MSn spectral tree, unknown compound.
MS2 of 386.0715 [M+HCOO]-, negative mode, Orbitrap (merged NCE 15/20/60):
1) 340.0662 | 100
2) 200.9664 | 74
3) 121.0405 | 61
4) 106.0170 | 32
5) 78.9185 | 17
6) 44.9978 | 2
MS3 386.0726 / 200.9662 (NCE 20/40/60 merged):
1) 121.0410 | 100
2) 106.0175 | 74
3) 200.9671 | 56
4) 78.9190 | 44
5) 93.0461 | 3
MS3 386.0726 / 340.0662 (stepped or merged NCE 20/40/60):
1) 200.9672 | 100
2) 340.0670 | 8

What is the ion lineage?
C15H21BrN3O4-, minus C9H15NO3 gives C6H6BrN2O-
C15H21BrN3O4-, minus CH2O2 gives C14H19BrN3O2-
Q: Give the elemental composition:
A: C14H20BrN3O2
Q: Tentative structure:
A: CC(C)C1(CNC(=O)Nc2cc(=O)n(C)cc2Br)CC1
